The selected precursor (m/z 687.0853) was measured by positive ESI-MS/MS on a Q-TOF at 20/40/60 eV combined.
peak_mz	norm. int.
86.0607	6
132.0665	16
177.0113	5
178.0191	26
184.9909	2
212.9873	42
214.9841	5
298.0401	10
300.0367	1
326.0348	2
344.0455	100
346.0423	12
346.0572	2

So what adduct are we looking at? [2M+H]+. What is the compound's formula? C15H15Cl2NO4. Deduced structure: O=C(O)C1COCCN1C(=O)C1CC1c1ccc(Cl)c(Cl)c1.
